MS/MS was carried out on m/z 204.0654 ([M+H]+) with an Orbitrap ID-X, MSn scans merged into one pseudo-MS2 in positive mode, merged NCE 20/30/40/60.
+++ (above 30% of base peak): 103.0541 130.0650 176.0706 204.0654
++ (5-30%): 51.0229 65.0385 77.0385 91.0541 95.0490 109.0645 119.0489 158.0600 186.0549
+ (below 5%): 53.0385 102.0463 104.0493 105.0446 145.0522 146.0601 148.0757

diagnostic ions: 77.0385 = phenyl
formula: C11H9NO3
rdbe: 8
groups: carboxylic acid, benzene ring
smiles: Cc1ccc(-c2ocnc2C(=O)O)cc1
